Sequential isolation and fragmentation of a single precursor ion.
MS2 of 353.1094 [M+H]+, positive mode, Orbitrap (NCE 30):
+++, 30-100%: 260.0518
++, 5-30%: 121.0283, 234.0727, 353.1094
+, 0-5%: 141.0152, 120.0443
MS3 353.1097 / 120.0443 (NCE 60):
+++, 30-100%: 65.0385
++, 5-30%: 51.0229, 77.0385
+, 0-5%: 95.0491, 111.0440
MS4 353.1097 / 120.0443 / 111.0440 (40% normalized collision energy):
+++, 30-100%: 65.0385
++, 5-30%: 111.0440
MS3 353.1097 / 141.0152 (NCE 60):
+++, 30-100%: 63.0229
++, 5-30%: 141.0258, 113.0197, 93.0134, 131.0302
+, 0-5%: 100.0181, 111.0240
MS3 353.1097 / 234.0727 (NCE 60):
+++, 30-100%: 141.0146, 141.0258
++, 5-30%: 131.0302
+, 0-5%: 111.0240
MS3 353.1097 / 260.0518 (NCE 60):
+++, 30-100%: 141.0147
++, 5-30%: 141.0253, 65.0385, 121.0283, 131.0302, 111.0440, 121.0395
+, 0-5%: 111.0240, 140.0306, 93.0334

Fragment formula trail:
C20H15F2N2O2+, minus C13H9F2NO gives C7H6NO+
C20H15F2N2O2+, minus C13H12N2O gives C7H3F2O+
C20H15F2N2O2+, minus C7H5NO gives C13H10F2NO+
C20H15F2N2O2+, minus C6H7N gives C14H8F2NO2+
Question: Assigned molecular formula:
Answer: C20H14F2N2O2
Question: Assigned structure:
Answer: C(=O)(Nc1ccc(C(=O)Nc2ccccc2)cc1)c1cc(F)ccc1F
